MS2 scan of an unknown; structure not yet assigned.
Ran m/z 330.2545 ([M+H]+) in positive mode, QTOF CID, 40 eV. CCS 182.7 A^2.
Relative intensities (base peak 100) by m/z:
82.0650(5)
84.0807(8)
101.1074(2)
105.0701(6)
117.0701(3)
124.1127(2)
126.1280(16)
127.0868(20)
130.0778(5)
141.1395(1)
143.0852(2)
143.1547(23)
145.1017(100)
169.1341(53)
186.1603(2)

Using [M+H]+, the arithmetic 330.2545 - 1.0073 gives 329.2472 Da for M.
There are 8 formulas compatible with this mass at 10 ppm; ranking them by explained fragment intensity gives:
C20H31N3O +1.6 ppm, 99%
C17H32FN3O2 -1.9 ppm, 55%
C17H35N3OS -8.7 ppm, 53%
C13H28FN9 +6.2 ppm, 27%
C18H36NO2P -3.5 ppm, 13%
C20H31N3O was retained as the molecular formula: +1.6 ppm, RDBE 7, best fragment agreement.
Consistent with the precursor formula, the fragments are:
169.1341 C9H17N2O+, loss of C11H15N
145.1017 C11H13+, loss of C9H19N3O
143.1547 C8H19N2+, loss of C12H13NO
127.0868 C6H11N2O+, loss of C14H21N
126.1280 C8H16N+, loss of C12H16N2O
105.0701 C8H9+, loss of C12H23N3O
84.0807 C5H10N+, loss of C15H22N2O
Portions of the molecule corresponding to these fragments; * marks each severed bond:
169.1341 *C(=O)NCC1CCN(C(C)C)C1
145.1017 *C1CCCc2ccc(C)cc21
143.1547 *NCC1CCN(C(C)C)C1
127.0868 *C(=O)NCC1CCN(*)C1
Everything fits Cc1ccc2c(c1)C(NC(=O)NCC1CCN(C(C)C)C1)CCC2, a C20H31N3O molecule.
Stereo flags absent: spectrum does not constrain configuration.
